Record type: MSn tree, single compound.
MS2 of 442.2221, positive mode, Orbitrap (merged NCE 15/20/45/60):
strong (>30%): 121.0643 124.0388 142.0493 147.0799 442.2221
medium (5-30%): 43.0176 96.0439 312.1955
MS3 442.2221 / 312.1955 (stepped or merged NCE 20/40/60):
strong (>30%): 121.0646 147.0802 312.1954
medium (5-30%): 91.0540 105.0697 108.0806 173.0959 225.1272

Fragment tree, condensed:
C25H32NO6+, minus C5H6O4 gives C20H26NO2+
adduct: [M+H]+
formula: C25H31NO6
class: Pregnane steroids
name: Deflazacort
smiles: CC(=O)OCC(=O)C12N=C(C)OC1CC1C3CCC4=CC(=O)C=CC4(C)C3C(O)CC12C
